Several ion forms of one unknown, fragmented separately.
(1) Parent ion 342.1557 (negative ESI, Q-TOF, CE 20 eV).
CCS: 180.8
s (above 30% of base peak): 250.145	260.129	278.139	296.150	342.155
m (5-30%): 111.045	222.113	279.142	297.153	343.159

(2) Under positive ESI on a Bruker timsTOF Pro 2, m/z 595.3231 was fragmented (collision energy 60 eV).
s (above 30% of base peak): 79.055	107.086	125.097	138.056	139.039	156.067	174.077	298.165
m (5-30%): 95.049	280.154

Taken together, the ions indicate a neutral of 297.1575 from 342.1557 as [M+HCOO]-; 297.1579 from 595.3231 as [2M+H]+.
- Provide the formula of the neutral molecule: C15H23NO5
- Formula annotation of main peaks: from the [2M+H]+ precursor, 298.165 C15H24NO5+; 156.067 C7H10NO3+; 125.097 C8H13O+; 107.086 C8H11+; 79.055 C6H7+
- SMILES: O=C(NC1CCCC2OCCC12)C1=CC(O)C(O)C(O)C1
